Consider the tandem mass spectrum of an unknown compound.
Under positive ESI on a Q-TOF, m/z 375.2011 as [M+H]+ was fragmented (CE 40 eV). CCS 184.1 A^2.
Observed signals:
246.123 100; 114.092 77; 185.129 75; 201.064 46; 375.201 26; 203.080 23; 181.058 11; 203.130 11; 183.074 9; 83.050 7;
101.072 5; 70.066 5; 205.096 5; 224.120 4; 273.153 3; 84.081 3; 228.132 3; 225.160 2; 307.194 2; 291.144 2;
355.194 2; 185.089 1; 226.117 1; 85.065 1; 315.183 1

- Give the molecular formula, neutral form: C17H25F3N4O2
- What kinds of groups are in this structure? amide; tertiary amine; imidazole; trifluoromethyl
- Structure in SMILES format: CN(CC(=O)NC1CCOCC1)CC1CCc2nc(C(F)(F)F)cn2C1
